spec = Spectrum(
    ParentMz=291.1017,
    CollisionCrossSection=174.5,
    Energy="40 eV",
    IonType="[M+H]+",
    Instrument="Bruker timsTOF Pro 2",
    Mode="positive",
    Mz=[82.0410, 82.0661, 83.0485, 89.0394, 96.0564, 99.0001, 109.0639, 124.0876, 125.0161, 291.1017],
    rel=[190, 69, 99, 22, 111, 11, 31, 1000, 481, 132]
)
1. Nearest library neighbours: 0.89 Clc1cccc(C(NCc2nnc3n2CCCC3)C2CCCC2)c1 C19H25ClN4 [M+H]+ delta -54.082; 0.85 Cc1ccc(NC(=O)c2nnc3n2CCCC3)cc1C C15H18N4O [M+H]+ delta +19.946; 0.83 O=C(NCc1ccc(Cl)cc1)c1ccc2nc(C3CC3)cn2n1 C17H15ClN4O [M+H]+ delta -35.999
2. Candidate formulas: C19H14O3 (+0.4 ppm), C14H15ClN4O (+3.4 ppm), C10H19N4O2PS (-7.6 ppm), C7H12ClFN10 (+8.7 ppm), C15H10N6O (+9.7 ppm); 45 CHNOPSFCl formulas within 10 ppm
3. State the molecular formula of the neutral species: C14H15ClN4O
4. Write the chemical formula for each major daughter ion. 125.0161 C7H6Cl+, 124.0876 C6H10N3+, 82.0410 C3H4N3+
5. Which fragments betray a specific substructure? 125.0161 = chlorobenzyl
6. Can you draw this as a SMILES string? O=C(NCc1ccc(Cl)cc1)c1nnc2n1CCCC2
7. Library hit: N-[(4-chlorophenyl)methyl]-5H,6H,7H,8H-[1,2,4]triazolo[4,3-a]pyridine-3-carboxamide
